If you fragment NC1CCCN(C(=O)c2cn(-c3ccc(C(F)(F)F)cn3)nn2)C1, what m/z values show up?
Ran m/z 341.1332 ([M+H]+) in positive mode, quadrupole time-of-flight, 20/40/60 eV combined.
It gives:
major [> 30 %]: 84.0814 [C5H10N+]; 146.0223 [C6H3F3N+]; 151.0873; 175.0487; 213.0278; 313.1273; 341.1339 [C14H16F3N6O+]. moderate [5–30 %]: 187.0487.
CCS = 181.5
